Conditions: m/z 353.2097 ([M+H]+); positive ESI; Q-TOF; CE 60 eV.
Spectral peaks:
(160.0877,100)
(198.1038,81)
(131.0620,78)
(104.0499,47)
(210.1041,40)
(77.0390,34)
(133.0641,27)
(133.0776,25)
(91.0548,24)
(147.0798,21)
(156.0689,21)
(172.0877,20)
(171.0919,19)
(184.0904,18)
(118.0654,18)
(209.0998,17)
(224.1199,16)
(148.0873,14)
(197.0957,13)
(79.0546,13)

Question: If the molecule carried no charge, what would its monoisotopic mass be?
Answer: 352.2012
Question: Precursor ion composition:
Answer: C19H25N6O+
Question: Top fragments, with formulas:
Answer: 198.1038 C12H12N3+; 160.0877 C9H10N3+; 131.0620 C8H7N2+
Question: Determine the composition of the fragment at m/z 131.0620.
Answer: C8H7N2+
Question: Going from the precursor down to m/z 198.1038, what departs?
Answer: C7H13N3O
Question: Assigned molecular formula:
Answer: C19H24N6O
Question: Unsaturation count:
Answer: 11
Question: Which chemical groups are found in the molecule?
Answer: methoxy, aniline nitrogen, nitrile, pyridine, pyrrolidine
Question: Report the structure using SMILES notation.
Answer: COCc1n[nH]c(C2CN(c3nc(C)cc(C)c3C#N)CC2C2CC2)n1
